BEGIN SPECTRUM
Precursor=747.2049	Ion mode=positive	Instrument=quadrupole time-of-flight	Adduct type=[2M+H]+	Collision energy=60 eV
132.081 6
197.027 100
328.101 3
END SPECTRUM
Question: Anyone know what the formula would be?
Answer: C19H19NO5S
Question: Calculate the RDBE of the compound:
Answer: 11
Question: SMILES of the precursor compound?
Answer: Cc1ccc(S(C)(=O)=O)cc1C(=O)N1Cc2ccccc2CC1C(=O)O
Question: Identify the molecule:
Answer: 2-(5-methanesulfonyl-2-methylbenzoyl)-1,2,3,4-tetrahydroisoquinoline-3-carboxylic acid
